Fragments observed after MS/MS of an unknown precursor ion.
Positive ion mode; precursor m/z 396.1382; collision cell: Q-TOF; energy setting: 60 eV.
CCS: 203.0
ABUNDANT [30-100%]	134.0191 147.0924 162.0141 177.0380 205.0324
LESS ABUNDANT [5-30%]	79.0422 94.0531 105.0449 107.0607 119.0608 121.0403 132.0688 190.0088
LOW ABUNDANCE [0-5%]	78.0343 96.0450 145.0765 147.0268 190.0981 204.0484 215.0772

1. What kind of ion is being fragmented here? [M+H]+
2. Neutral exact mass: 395.1304
3. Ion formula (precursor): C21H22N3O3S+
4. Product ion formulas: 205.0324 C11H9O2S+; 177.0380 C10H9OS+; 147.0924 C9H11N2+; 134.0191 C8H6S+; 121.0403 C6H5N2O+
5. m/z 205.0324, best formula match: C11H9O2S+
6. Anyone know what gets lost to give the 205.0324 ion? C10H13N3O
7. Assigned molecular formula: C21H21N3O3S
8. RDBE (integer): 13
9. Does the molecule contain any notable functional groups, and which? amide; lactam; methoxy; benzene ring; pyridine; thiophene
10. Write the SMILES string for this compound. COc1ccc2sc(C(=O)NC3CCCN(c4cccnc4)C3=O)c(C)c2c1
